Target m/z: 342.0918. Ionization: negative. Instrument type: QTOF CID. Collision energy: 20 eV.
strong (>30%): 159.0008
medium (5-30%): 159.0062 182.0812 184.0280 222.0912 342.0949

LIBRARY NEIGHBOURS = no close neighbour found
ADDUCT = [M-H]-
CANDIDATE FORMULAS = C16H19ClFNO4 (+1.2 ppm), C15H14FN7S (-7.2 ppm), C14H18ClF4NO2 (+8.3 ppm), C10H17F3N5O3P (-8.8 ppm); 76 CHNOPSFCl formulas within 10 ppm
FORMULA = C16H19ClFNO4
FRAGMENTS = 182.0812 C9H12NO3-
SMILES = COc1cc(F)c(C(=O)NC2CC(O)C23CCOCC3)c(Cl)c1
